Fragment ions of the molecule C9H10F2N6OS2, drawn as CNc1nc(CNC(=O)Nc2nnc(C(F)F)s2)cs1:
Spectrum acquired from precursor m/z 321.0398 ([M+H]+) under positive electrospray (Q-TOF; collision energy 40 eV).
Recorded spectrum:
83.0603=9  86.0062=2  97.0403=6  100.0217=5  127.0329=100  129.0288=5  170.0388=4  177.9885=7
Ion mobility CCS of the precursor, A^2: 168.3
